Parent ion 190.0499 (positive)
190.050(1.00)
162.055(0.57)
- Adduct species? [M+H]+
- what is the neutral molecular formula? C10H7NO3
- Fragment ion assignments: 162.055 C9H8NO2+
- Which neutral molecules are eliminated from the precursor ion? CO (carbon monoxide) to 162.055
- Which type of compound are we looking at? Organoheterocyclic compounds > Isoquinolines and derivatives
- Output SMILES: O=C(O)c1cc2ccccc2c(=O)[nH]1
- Instrument: Orbitrap ID-X
- Which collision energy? NCE 20
